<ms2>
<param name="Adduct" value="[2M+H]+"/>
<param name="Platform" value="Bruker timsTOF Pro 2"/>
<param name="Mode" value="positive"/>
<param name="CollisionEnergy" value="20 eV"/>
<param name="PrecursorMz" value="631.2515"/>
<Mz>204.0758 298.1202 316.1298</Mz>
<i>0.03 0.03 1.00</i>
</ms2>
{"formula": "C16H17N3O4", "fragments": "316.1298 C16H18N3O4+; 204.0758 C10H10N3O2+", "smiles": "O=C(O)CC1(NC(=O)c2cccc(-n3cc[nH]c3=O)c2)CCC1"}
